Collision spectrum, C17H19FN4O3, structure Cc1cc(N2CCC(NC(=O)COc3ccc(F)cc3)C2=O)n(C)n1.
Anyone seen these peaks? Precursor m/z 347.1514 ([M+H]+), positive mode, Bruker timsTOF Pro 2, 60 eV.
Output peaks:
tall: 124.087
medium: 95.061, 96.068, 138.067, 150.103, 193.109
short: 80.050, 83.061, 95.029, 97.076, 107.061, 110.072, 112.088, 165.114, 178.099
Collision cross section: 188.4
